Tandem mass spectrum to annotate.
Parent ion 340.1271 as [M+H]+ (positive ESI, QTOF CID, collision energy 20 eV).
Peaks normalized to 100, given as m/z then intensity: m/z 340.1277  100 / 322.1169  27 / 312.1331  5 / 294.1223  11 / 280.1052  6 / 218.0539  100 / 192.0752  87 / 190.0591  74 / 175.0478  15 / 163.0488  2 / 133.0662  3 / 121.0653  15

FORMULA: C16H16F3N3O2
SMILES: c12c(C(F)(F)F)n[nH]c1CCN(C(=O)C(O)Cc1ccccc1)C2
